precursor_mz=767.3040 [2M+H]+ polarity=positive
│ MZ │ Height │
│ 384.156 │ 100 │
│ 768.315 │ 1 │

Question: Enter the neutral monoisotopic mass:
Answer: 383.1481
Question: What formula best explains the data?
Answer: C20H21N3O5
Question: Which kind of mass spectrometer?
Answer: Bruker timsTOF Pro 2
Question: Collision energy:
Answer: 20 eV
Question: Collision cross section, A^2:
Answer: 281.1
